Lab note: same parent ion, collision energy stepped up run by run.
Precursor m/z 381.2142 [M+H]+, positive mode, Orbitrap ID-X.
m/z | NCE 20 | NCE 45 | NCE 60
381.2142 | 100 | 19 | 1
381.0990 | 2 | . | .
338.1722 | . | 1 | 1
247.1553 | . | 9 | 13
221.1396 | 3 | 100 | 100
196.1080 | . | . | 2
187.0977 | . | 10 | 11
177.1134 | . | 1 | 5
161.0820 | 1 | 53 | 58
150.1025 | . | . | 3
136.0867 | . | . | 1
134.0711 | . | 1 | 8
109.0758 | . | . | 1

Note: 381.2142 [C19H25N8O+] is the top peak at low CE, replaced by 221.1396 [C11H17N4O+] once the energy is high.
What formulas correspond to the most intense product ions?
247.1553 C13H19N4O+, 221.1396 C11H17N4O+, 187.0977 C10H11N4+, 161.0820 C8H9N4+
Formula:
C19H24N8O
Proposed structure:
Cc1cc(N2CCOCC2)nc(N2CCN(c3ccn4nccc4n3)CC2)n1
Annotated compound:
4-[6-methyl-2-(4-{pyrazolo[1,5-a]pyrimidin-5-yl}piperazin-1-yl)pyrimidin-4-yl]morpholine
